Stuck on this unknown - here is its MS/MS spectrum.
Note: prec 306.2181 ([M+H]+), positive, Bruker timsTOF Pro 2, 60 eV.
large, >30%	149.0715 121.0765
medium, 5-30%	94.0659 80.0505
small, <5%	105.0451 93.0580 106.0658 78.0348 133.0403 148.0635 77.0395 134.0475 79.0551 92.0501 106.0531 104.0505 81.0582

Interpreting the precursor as [M+H]+ gives M = 306.2181 - 1.0073, i.e. 305.2108 Da.
Candidates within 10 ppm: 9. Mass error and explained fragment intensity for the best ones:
C10H27N9S -0.6 ppm, 7%
C17H27N3O2 +1.6 ppm, 95%
C12H28ClN7 +4.4 ppm, 57%
C10H24FN9O +6.7 ppm, 17%
C15H26F3N3 +9.6 ppm, 7%
Selected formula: C17H27N3O2 (error +1.6 ppm, RDBE 6).
Key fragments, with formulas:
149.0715 C8H9N2O+, loss of C9H19NO
121.0765 C7H9N2+, loss of C10H19NO2
105.0451 C6H5N2+, loss of C11H23NO2
94.0659 C6H8N+, loss of C11H20N2O2
80.0505 C5H6N+, loss of C12H22N2O2
The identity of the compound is CCCOC1CCCN(C(=O)Nc2ccc(C)nc2C)CC1, formula C17H27N3O2.
